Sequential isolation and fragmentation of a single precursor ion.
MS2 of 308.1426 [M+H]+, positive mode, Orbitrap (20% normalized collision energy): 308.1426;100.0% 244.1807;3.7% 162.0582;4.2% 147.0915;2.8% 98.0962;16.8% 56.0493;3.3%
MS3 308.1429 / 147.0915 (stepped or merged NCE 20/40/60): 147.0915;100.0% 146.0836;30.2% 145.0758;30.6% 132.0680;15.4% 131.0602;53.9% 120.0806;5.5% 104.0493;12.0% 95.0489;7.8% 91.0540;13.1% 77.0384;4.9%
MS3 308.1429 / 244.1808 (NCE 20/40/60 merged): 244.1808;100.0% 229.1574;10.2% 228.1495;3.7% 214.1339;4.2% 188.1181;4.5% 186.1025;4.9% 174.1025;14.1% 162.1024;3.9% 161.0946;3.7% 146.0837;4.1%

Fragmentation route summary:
C15H22N3O2S+, minus C6H11NO2S gives C9H11N2+
1. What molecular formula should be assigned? C15H21N3O2S
2. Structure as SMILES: Cc1cc2ncn(S(=O)(=O)N3CCC(C)CC3)c2cc1C
3. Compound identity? 5,6-dimethyl-1-[(4-methyl-1-piperidinyl)sulfonyl]-1H-benzimidazole
